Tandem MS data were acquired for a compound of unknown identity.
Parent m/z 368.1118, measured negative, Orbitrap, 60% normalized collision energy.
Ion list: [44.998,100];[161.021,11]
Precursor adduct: [M+HCOO]-
What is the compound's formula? C17H16F3NO2
Deduced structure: O=C(Cc1ccccc1)NCCOc1cccc(C(F)(F)F)c1
